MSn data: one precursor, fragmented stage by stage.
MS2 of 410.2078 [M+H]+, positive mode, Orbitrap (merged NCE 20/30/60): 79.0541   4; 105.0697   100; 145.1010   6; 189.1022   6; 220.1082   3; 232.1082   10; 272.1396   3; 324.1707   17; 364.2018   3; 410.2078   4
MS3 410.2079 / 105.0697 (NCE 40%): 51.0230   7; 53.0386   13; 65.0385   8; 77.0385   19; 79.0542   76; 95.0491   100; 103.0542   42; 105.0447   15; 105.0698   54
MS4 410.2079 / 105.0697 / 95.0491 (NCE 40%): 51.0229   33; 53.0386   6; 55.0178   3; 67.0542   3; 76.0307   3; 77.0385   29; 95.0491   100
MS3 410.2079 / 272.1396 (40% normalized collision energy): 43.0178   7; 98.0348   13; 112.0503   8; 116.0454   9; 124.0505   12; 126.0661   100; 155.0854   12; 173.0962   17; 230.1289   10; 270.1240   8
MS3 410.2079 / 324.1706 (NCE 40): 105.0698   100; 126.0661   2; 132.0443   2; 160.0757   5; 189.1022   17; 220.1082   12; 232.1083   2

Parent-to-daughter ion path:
C23H28N3O4+, minus C15H19N3O4 gives C8H9+
C23H28N3O4+, minus C8H10O2 gives C15H18N3O2+
C23H28N3O4+, minus C4H6O2 gives C19H22N3O2+
FORMULA: C23H27N3O4
SMILES: Cc1ccc(Cn2nc(CCCc3ccc(OC(C)(C)C(=O)O)cc3)[nH]c2=O)cc1
